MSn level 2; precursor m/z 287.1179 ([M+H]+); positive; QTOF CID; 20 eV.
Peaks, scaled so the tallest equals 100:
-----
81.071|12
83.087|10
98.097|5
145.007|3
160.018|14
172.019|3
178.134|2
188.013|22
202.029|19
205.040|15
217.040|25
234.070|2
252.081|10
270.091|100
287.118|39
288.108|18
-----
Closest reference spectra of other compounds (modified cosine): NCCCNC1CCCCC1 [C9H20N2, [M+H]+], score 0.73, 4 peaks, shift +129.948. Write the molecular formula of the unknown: C11H18N4O3S. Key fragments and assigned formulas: 270.091 C11H16N3O3S+, 217.040 C6H9N4O3S+, 205.040 C5H9N4O3S+, 202.029 C6H8N3O3S+, 188.013 C5H6N3O3S+, 160.018 C4H6N3O2S+, 83.087 C6H11+, 81.071 C6H9+. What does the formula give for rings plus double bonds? 5. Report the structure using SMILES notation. CC(C)C1CCN1C(=O)Cn1cc(S(N)(=O)=O)cn1. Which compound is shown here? 1-{2-oxo-2-[2-(propan-2-yl)azetidin-1-yl]ethyl}-1H-pyrazole-4-sulfonamide.
